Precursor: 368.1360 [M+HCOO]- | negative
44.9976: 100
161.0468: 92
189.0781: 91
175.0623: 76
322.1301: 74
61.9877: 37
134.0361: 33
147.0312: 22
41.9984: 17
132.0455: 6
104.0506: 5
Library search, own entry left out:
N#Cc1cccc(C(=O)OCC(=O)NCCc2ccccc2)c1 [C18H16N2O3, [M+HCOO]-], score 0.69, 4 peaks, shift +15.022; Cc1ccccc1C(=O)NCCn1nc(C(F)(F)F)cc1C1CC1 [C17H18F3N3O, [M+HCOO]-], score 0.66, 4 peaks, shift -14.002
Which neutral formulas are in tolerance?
C14H21ClF3N3 (+0.6 ppm), C17H17N5O2 (-1.3 ppm), C12H18ClN9 (+1.3 ppm), C10H22F4N3O2P (-2.4 ppm); 18 CHNOPSFCl formulas within 5 ppm
Empirical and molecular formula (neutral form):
C17H17N5O2
Write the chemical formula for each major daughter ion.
322.1301 C17H16N5O2-; 189.0781 C9H9N4O-; 175.0623 C8H7N4O-; 161.0468 C7H5N4O-; 147.0312 C6H3N4O-
Give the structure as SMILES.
O=C(Cn1cnc2nc3n(c2c1=O)CCC3)NCc1ccccc1
Compound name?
N-benzyl-2-(4-oxo-4,6,7,8-tetrahydro-3H-pyrrolo[2,1-f]purin-3-yl)acetamide
MS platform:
Orbitrap ID-X, MSn scans merged into one pseudo-MS2
Which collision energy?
stepped or merged NCE 15/20/40/60
